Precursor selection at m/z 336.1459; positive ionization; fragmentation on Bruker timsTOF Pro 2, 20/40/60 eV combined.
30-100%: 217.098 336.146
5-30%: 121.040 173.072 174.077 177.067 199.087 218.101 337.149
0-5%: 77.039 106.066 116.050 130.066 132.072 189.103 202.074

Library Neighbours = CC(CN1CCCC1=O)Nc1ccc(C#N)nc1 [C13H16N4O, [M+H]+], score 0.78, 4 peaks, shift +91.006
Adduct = [M+H]+
Neutral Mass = 335.1382
Formula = C18H17N5O2
Fragments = 217.098 C12H13N2O2+, 199.087 C12H11N2O+, 177.067 C9H9N2O2+, 173.072 C10H9N2O+, 121.040 C6H5N2O+
Name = N-(3-cyanopyridin-4-yl)-6-ethyl-3-(propan-2-yl)-[1,2]oxazolo[5,4-b]pyridine-4-carboxamide
Smiles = CCc1cc(C(=O)Nc2ccncc2C#N)c2c(C(C)C)noc2n1
